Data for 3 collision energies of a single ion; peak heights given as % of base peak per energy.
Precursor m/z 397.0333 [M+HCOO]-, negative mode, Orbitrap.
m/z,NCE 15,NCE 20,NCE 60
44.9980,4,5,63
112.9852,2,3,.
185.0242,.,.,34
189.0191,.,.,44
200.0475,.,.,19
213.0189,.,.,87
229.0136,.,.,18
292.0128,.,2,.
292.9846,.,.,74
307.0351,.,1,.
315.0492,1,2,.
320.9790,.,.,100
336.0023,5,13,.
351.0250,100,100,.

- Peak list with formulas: 320.9790 C14H6ClO7-, 292.9846 C13H6ClO6-, 229.0136 C12H5O5-, 213.0189 C12H5O4-, 200.0475 C12H8O3-, 189.0191 C10H5O4-, 185.0242 C11H5O3-
- Which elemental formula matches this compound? C16H13ClO7
- Compound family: Isocoumarins and derivatives
- Putative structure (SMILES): CC1(O)C(Cl)=C(OC)C(=O)c2oc(=O)c3c(O)cc(OC)cc3c21
- Assigned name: (1R)-2-chloro-1,7-dihydroxy-3,9-dimethoxy-1-methylbenzo[c]chromene-4,6-dione
